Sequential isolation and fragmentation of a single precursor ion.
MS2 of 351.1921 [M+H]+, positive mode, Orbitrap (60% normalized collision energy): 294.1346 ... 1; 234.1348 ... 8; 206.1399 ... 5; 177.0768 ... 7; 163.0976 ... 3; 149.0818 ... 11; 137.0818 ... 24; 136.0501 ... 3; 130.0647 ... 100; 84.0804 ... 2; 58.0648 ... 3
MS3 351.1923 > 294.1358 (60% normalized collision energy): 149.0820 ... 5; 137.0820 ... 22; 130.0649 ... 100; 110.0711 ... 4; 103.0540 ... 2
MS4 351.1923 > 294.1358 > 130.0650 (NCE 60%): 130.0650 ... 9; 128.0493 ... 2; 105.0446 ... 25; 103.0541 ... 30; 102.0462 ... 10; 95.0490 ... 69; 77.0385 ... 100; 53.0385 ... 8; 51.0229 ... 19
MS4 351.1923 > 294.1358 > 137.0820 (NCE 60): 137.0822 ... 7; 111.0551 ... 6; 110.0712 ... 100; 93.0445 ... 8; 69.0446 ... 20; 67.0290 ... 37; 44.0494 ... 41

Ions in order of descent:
C19H23N6O+ -(C3H7N)-> C16H16N5O+ -(C7H8N4O)-> C9H8N+
C19H23N6O+ -(C3H7N)-> C16H16N5O+ -(C10H7NO)-> C6H9N4+
Question: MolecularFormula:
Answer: C19H22N6O
Question: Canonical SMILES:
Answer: CN1CCN(c2cc(NC(=O)Cn3ccc4ccccc43)ncn2)CC1
